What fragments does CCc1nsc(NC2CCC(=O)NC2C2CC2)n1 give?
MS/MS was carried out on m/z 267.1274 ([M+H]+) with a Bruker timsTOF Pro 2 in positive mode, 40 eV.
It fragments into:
(77.039,32)[C6H5+] (79.055,24)[C6H7+] (80.050,49)[C5H6N+] (88.022,36) (91.055,54)[C7H7+] (93.058,22)[C6H7N+] (94.065,50)[C6H8N+] (98.007,25)[C4H4NS+] (106.066,28)[C7H8N+] (108.081,82)[C7H10N+] (126.025,27)[C5H6N2S+] (130.044,100)[C4H8N3S+] (136.076,34)[C8H10NO+] (139.033,23)[C6H7N2S+] (153.049,34)[C7H9N2S+] (154.020,26)[C6H6N2OS+] (166.020,37)[C7H6N2OS+] (167.064,37)[C8H11N2S+] (168.059,28)[C7H10N3S+] (195.059,51)[C9H11N2OS+]
